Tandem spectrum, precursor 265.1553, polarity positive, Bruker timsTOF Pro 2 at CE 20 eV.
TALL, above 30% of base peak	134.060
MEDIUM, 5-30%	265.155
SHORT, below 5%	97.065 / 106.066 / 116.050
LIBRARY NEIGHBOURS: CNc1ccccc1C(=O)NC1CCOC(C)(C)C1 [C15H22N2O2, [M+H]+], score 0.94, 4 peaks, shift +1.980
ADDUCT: [M+H]+
CANDIDATE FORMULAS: C7H20N8OS (-0.2 ppm), C14H20N2O3 (+2.4 ppm), C14H23ClF2 (+9.0 ppm); 12 CHNOPSFCl formulas within 10 ppm
FORMULA: C14H20N2O3
FRAGMENTS: 134.060 C8H8NO+
SMILES: O1CCC(O)(CNC(=O)c2ccccc2NC)C1C
NAME: N-[(3-hydroxy-2-methyloxolan-3-yl)methyl]-2-(methylamino)benzamide
